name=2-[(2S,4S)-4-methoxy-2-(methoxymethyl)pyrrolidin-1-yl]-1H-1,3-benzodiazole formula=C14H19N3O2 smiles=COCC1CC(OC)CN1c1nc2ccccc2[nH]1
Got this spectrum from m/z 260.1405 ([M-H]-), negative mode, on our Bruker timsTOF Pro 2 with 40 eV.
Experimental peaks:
m/z (Th) | relative abundance | assignment
--- | --- | ---
117.045 | 81 | C7H5N2-
131.049 | 577 | 
142.040 | 62 | C8H4N3-
144.057 | 194 | C8H6N3-
156.056 | 91 | C9H6N3-
181.064 | 524 | 
196.089 | 999 | C12H10N3-
228.115 | 92 | C13H14N3O-
Collision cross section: 165.2
